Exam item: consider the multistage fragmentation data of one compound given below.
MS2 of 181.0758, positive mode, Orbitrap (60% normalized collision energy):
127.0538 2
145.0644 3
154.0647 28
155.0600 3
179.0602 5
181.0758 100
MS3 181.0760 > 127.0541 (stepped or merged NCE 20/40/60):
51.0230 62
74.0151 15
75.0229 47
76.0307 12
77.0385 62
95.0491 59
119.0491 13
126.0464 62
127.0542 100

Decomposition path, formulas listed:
C12H9N2+ -(C2H2N2)-> C10H7+
Q: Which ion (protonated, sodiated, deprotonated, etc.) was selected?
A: [M+H]+
Q: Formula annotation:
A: C12H8N2
Q: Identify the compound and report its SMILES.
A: c1ccnc2c1ccc1cccnc12
Q: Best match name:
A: 1,10-phenanthroline
